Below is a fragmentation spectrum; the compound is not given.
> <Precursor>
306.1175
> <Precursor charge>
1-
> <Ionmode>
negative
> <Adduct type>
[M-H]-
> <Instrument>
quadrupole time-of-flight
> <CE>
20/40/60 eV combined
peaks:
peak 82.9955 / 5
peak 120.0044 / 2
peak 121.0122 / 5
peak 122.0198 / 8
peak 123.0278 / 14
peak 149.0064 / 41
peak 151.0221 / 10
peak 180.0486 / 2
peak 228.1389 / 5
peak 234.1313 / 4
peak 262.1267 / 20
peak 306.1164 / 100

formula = C16H21NO3S
smiles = O=C(O)CN(C(=O)C1CC1c1ccsc1)C1CCCCC1
name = rac-2-{N-cyclohexyl-1-[(1R,2R)-2-(thiophen-3-yl)cyclopropyl]formamido}acetic acid
